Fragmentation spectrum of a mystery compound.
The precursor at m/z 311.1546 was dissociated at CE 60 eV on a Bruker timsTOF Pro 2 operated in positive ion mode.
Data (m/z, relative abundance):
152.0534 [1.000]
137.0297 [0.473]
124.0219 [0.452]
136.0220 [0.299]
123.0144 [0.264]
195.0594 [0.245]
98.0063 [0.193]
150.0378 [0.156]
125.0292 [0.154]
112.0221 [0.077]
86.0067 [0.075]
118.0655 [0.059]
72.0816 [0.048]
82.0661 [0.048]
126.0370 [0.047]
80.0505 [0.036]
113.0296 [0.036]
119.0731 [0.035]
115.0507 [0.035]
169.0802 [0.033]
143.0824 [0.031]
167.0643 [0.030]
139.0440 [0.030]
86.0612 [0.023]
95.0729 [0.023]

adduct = [M+H]+
neutral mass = 310.1463
precursor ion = C14H23N4O2S+
fragments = 152.0534 C8H10NS+; 137.0297 C7H7NS+; 124.0219 C6H6NS+
formula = C14H22N4O2S
smiles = CCN(C)C(=O)CNC(=O)N1CCC(c2nccs2)CC1
